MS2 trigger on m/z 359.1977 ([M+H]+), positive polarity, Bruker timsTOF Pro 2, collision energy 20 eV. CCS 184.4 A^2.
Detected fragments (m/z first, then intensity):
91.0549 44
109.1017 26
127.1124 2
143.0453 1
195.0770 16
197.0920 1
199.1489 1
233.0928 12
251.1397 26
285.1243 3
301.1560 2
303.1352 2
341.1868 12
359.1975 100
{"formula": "C20H26N2O4", "groups": "amide; methoxy; benzene ring", "smiles": "O=C(c1cc(OC)no1)N(Cc1ccccc1)C1CC(C)(C)OC1(C)C", "name": "N-benzyl-3-methoxy-N-(2,2,5,5-tetramethyloxolan-3-yl)-1,2-oxazole-5-carboxamide"}
